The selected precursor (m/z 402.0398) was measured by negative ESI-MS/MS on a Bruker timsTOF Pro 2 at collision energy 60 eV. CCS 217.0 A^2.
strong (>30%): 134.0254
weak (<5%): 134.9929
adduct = [M-H]-
candidate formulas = C11H12F3N3O10 (-1.0 ppm), C19H15Cl2N3O3 (-4.9 ppm), C16H14N5O4PS (-8.3 ppm); 219 CHNOPSFCl formulas within 10 ppm
formula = C19H15Cl2N3O3
precursor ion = C19H14Cl2N3O3-
fragments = 134.0254 C7H4NO2-
smiles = n1(CC(=O)Nc2ccc(OCc3ccccc3)cc2)ncc(Cl)c(Cl)c1=O
